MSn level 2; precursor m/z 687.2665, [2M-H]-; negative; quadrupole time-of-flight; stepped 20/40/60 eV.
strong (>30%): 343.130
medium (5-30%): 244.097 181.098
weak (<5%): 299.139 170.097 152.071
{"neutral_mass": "344.1372", "formula": "C18H20N2O5", "fragments": "343.130 C18H19N2O5-; 244.097 C14H14NO3-; 181.098 C9H13N2O2-", "groups": "carboxylic acid; amide; benzene ring", "smiles": "Cc1cc(C2(NC(=O)Cc3ccc(C(=O)O)cc3)CCOCC2)on1"}
